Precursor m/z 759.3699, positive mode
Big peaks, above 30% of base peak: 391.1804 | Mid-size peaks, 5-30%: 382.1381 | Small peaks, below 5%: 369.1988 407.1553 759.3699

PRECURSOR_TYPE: [2M+Na]+
neutral_monoisotopic_mass: 368.1900
Q: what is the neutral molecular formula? C22H25FN2O2
Calc. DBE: 11
MS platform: Bruker timsTOF Pro 2
Collision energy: 20 eV
Collision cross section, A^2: 272.0
